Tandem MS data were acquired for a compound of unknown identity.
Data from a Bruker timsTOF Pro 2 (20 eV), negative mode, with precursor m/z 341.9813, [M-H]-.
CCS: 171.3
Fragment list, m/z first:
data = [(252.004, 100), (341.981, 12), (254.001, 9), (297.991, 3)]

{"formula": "C13H14BrNO3S", "smiles": "Cc1c(Br)cccc1C(=O)NC1(C(=O)O)CCSC1", "name": "3-(3-bromo-2-methylbenzamido)thiolane-3-carboxylic acid"}
